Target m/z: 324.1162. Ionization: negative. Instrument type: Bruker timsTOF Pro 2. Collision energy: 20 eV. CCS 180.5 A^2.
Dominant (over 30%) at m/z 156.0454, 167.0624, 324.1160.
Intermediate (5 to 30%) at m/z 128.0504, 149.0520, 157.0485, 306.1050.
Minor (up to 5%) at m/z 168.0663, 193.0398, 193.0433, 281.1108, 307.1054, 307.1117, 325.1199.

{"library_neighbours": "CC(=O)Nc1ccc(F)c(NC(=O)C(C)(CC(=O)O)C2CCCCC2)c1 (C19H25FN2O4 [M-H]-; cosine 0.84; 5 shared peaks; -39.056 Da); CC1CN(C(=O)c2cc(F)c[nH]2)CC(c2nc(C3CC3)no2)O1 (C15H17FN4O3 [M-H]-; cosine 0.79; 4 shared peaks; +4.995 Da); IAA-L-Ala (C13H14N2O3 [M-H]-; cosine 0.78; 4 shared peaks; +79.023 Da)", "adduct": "[M-H]-", "candidate_formulas": "C18H16FN3O2 (+2.5 ppm), C11H24N3O4PS (+3.0 ppm), C18H19N3OS (-4.3 ppm), C10H20FN5O4S (+4.5 ppm), C13H17ClFN7 (+5.2 ppm); 48 CHNOPSFCl formulas within 10 ppm", "formula": "C18H16FN3O2", "rdbe": "12", "smiles": "Cc1c(F)cc(C(N)=O)cc1NC(=O)Cc1c[nH]c2ccccc12"}
